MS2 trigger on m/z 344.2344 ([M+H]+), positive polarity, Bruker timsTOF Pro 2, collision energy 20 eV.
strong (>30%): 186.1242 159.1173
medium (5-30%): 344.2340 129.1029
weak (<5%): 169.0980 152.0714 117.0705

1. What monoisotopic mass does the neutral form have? 343.2260
2. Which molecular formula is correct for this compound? C20H29N3O2
3. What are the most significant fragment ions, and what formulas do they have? 186.1242 C8H16N3O2+; 159.1173 C12H15+; 129.1029 C6H13N2O+
4. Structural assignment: CC(NCC(=O)N1CCCC(C(N)=O)C1)c1ccc2c(c1)CCCC2
